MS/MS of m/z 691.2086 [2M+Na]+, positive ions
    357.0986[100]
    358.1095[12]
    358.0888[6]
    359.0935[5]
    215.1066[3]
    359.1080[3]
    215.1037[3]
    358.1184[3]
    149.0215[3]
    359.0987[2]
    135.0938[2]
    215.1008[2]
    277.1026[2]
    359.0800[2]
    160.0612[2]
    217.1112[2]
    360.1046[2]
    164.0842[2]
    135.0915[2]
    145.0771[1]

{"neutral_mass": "334.1100", "formula": "C15H18N4O3S", "groups": "sulfonamide; pyridine", "smiles": "C1(N(Cc2nnc(C3CCC3)o2)S(=O)(=O)c2cccnc2)CC1", "instrument": "Bruker timsTOF Pro 2", "collision_energy": "60 eV", "ccs": "258.1"}
